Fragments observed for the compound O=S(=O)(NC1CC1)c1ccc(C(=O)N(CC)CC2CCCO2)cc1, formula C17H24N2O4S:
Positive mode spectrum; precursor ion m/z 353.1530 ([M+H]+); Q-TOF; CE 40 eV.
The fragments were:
abundant (above 30% of base peak)	104.026; 160.077; 224.038
less abundant (5-30%)	115.055; 117.058; 121.029; 145.054
